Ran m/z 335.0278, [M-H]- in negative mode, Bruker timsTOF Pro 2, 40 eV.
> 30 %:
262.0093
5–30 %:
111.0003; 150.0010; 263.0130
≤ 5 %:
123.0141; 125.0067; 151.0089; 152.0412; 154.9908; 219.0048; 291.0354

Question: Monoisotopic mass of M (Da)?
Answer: 336.0335
Question: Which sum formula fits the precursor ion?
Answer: C15H12ClN2O3S-
Question: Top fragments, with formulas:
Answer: 262.0093 C13H9ClNOS-; 150.0010 C7H4NOS-; 125.0067 C6H5OS-; 111.0003 C6H4Cl-
Question: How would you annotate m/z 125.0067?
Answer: C6H5OS-
Question: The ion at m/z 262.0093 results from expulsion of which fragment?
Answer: C2H3NO2
Question: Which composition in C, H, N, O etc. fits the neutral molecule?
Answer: C15H13ClN2O3S
Question: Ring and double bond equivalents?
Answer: 10
Question: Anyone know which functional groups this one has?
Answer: carboxylic acid; amide; secondary amine; benzene ring; thiophene; aryl chloride
Question: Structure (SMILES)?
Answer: O=C(Nc1sc2c(c1C(=O)O)CCNC2)c1ccc(Cl)cc1
